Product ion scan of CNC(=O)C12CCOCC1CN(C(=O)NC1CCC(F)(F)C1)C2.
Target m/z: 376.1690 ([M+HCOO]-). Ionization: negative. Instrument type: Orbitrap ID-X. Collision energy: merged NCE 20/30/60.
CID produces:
{44.998, 100}
{94.066, 4} "C6H8N-"
{108.082, 3} "C7H10N-"
{126.092, 4} "C7H12NO-"
{153.103, 6} "C8H13N2O-"
{183.114, 81} "C9H15N2O2-"
{330.163, 32} "C15H22F2N3O3-"
{376.169, 4}
